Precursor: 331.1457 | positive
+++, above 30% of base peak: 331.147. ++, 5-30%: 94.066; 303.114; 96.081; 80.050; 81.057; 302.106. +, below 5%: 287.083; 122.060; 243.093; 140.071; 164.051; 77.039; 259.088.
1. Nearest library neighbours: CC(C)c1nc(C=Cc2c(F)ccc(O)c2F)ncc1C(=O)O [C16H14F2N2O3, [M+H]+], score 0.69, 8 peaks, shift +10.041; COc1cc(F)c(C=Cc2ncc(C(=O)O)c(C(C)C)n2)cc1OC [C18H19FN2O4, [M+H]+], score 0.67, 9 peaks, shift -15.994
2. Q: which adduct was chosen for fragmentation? [M+H]+
3. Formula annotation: C18H19FN2O3
4. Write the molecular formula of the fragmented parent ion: C18H20FN2O3+
5. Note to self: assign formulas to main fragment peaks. 303.114 C16H16FN2O3+, 302.106 C16H15FN2O3+, 287.083 C15H12FN2O3+, 243.093 C14H12FN2O+
6. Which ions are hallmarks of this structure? 77.039 = phenyl
7. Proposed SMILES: CCOc1ccc(C=Cc2ncc(C(=O)O)c(C(C)C)n2)cc1F
8. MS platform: Bruker timsTOF Pro 2
9. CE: stepped 20/40/60 eV
10. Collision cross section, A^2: 188.4
